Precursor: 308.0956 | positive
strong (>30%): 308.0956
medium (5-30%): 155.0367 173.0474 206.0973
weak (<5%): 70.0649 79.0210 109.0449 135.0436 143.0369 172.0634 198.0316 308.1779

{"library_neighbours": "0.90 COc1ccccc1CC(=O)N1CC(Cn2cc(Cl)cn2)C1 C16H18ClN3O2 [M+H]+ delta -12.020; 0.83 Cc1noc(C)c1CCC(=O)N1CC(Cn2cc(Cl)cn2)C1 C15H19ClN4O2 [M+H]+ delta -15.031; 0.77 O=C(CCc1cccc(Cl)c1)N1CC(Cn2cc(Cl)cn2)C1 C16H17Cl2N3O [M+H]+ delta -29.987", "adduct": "[M+H]+", "formula": "C15H15ClFN3O", "precursor_ion": "C15H16ClFN3O+", "fragments": "206.0973 C12H13FNO+, 155.0367 C7H8ClN2+", "smiles": "O=C(Cc1ccc(F)cc1)N1CC(Cn2cc(Cl)cn2)C1", "instrument": "Orbitrap ID-X", "collision_energy": "NCE 20"}
